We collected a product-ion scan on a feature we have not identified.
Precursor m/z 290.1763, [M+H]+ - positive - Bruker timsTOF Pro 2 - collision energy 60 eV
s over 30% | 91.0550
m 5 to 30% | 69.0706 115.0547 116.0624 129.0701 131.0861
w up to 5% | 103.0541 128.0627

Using [M+H]+, the arithmetic 290.1763 - 1.0073 gives 289.1690 Da for M.
Formula: C17H23NO3, +4.3 ppm, RDBE 7 (one of 12 candidates at 10 ppm).
Fragment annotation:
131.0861 C10H11+, loss of C7H13NO3
129.0701 C10H9+, loss of C7H15NO3
128.0627 C10H8+, loss of C7H16NO3
116.0624 C9H8+, loss of C8H16NO3
115.0547 C9H7+, loss of C8H17NO3
91.0550 C7H7+, loss of C10H17NO3; benzyl/tropylium
69.0706 C5H9+, loss of C12H15NO3
Fragments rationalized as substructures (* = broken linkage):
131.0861 *C(C)C(*)Cc1ccccc1
129.0701 *C(C)C(*)Cc1ccccc1
91.0550 *Cc1ccccc1
69.0706 *C1CCCC1
Best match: 2-benzyl-3-(cyclopentylformamido)butanoic acid (C17H23NO3), SMILES CC(NC(=O)C1CCCC1)C(Cc1ccccc1)C(=O)O
